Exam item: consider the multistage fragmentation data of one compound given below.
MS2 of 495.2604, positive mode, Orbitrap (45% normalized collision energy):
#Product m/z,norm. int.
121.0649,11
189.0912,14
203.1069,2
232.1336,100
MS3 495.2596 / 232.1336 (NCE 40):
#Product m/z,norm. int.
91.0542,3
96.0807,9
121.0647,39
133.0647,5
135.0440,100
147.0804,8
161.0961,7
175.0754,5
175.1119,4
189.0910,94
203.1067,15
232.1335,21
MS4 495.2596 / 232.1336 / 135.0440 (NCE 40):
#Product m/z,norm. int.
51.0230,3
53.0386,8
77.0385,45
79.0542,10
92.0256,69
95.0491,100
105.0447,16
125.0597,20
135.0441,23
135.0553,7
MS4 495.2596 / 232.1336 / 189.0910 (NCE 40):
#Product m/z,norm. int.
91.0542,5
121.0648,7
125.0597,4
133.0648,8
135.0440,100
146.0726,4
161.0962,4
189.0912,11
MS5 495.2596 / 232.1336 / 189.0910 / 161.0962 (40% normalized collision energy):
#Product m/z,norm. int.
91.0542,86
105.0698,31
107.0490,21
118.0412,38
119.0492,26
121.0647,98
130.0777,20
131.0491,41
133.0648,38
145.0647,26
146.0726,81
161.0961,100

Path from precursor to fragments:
C27H35N4O5+, minus C13H17N3O3 gives C14H18NO2+, minus C6H11N gives C8H7O2+
C27H35N4O5+, minus C13H17N3O3 gives C14H18NO2+, minus C2H5N gives C12H13O2+, minus CO gives C11H13O+
Adduct: [M+H]+. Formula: C27H34N4O5. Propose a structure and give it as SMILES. COc1ccc(C(=O)C2CCN(CC(=O)N(Cc3nc4c(c(=O)[nH]3)COCC4)CC3CC3)CC2)cc1. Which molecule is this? NVP-TNKS656.
